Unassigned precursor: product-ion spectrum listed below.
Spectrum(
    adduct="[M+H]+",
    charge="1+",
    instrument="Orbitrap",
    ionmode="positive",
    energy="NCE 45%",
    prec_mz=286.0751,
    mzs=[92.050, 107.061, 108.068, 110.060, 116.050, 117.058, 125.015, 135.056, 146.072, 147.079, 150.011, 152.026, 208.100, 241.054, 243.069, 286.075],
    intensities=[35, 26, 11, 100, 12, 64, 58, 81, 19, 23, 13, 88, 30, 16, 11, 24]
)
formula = C15H12ClN3O
name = SIRT7 inhibitor 97491
smiles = Clc1ccc(-c2cnc(Nc3cccc(N)c3)o2)cc1
